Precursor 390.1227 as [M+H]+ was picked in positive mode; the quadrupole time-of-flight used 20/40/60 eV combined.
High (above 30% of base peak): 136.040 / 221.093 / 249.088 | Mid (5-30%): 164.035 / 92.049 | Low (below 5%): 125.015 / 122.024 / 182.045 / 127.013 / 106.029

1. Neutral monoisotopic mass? 389.1142
2. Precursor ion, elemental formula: C19H21ClN3O4+
3. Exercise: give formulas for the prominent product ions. 249.088 C12H13N2O4+; 221.093 C11H13N2O3+; 164.035 C8H6NO3+; 136.040 C7H6NO2+; 92.049 C6H6N+
4. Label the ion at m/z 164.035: C8H6NO3+
5. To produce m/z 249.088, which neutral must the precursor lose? C7H8ClN
6. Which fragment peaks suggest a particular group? 125.015 = chlorobenzyl
7. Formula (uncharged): C19H20ClN3O4
8. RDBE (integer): 11
9. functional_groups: ester; amide; methoxy; benzene ring; pyridine; aryl chloride
10. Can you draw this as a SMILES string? CCN(CC(=O)NCc1ccc(Cl)cc1)C(=O)c1cccc(C(=O)OC)n1
